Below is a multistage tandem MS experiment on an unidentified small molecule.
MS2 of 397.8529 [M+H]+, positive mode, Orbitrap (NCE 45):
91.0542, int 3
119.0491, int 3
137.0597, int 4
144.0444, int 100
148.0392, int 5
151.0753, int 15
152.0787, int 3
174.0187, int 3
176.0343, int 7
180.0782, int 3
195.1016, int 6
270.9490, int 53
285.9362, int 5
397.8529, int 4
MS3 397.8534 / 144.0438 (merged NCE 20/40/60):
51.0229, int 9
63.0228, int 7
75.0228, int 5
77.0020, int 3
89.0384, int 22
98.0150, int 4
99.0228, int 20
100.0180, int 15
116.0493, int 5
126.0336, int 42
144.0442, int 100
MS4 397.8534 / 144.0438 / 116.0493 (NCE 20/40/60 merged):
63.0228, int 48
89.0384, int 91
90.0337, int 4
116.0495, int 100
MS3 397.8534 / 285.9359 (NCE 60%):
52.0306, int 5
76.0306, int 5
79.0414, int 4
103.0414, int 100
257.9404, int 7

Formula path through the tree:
C9H6I2NO+, minus I2 gives C9H6NO+, minus CO gives C8H6N+
formula	C9H5I2NO
smiles	Oc1c(I)cc(I)c2cccnc12
name	iodoquinol
